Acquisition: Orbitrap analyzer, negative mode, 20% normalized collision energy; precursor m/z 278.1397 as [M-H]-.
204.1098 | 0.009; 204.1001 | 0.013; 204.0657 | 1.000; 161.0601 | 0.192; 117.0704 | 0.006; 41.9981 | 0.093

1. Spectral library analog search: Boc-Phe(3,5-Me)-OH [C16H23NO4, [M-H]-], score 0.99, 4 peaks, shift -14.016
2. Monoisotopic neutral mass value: 279.1471
3. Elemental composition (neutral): C15H21NO4
4. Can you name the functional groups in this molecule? carboxylic acid; carbamate; benzene ring
5. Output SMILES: Cc1ccc(CC(NC(=O)OC(C)(C)C)C(=O)O)cc1
